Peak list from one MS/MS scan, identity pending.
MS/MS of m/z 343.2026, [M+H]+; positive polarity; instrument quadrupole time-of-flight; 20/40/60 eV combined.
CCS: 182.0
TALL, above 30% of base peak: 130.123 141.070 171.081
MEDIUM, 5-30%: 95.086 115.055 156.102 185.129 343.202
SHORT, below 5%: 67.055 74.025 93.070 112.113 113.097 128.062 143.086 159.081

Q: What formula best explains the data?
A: C20H26N2O3
Q: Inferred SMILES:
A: COc1ccc2ccccc2c1CNC(=O)NCC1CCCC(C)O1
